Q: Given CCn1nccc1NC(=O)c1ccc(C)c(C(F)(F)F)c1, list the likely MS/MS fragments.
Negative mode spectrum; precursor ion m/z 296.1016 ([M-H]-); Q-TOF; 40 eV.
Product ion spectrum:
BIG PEAKS: [159.0434 [C8H6F3-]]
MID-SIZE PEAKS: [108.0210 [C4H2N3O-]; 268.0706 [C12H9F3N3O-]; 296.1024 [C14H13F3N3O-]]
SMALL PEAKS: [266.0553 [C12H7F3N3O-]]
CCS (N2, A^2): 165.2
